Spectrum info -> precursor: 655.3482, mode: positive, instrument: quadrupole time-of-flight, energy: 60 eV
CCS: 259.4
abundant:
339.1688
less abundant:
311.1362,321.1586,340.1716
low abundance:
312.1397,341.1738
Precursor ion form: [2M+Na]+. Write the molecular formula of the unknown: C18H24N2O3. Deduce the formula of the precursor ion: C36H48N4NaO6+. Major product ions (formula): 339.1688 C18H24N2NaO3+; 311.1362 C16H20N2NaO3+. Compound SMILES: COCC1(C(N)=O)CCCN1C(=O)c1cccc(C2CCC2)c1. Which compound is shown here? 1-(3-cyclobutylbenzoyl)-2-(methoxymethyl)pyrrolidine-2-carboxamide.
